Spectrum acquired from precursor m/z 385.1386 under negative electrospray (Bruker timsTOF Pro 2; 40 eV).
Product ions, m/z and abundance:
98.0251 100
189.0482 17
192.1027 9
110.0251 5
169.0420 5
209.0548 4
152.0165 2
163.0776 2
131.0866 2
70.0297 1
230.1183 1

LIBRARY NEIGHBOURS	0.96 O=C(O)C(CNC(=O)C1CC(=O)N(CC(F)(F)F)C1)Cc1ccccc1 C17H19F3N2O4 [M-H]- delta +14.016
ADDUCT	[M-H]-
NEUTRAL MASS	386.1453
CANDIDATE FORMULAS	C13H19FN8O5 (-1.0 ppm), C18H21F3N2O4 (+1.4 ppm), C16H26F4N2S2 (-3.8 ppm), C17H24F5O2P (+6.4 ppm); 119 CHNOPSFCl formulas within 10 ppm
FORMULA	C18H21F3N2O4
FRAGMENTS	192.1027 C11H14NO2-, 189.0482 C7H7F2N2O2-, 169.0420 C7H6FN2O2-, 110.0251 C5H4NO2-, 98.0251 C4H4NO2-
RDBE	8
SMILES	Cc1cccc(CC(CNC(=O)C2CC(=O)N(CC(F)(F)F)C2)C(=O)O)c1
NAME	2-[(3-methylphenyl)methyl]-3-{[5-oxo-1-(2,2,2-trifluoroethyl)pyrrolidin-3-yl]formamido}propanoic acid
